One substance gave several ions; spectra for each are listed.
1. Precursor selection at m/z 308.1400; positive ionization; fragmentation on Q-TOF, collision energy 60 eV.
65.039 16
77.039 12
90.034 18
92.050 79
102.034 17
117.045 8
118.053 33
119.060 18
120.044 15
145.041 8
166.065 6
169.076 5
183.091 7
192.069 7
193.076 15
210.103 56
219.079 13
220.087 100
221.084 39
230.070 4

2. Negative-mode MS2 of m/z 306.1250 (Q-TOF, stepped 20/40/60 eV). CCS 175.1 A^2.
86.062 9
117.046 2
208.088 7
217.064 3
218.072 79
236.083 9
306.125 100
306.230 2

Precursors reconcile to 307.1327 from 308.1400 as [M+H]+, 307.1323 from 306.1250 as [M-H]-.
{"formula": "C18H17N3O2", "fragments": "from the [M+H]+ precursor, 220.087 C14H10N3+; 210.103 C13H12N3+; 119.060 C7H7N2+; 118.053 C7H6N2+; 92.050 C6H6N+", "name": "2-methyl-N-[2-(3-oxo-3,4-dihydroquinoxalin-2-yl)phenyl]propanamide", "smiles": "CC(C)C(=O)Nc1ccccc1-c1nc2ccccc2[nH]c1=O"}
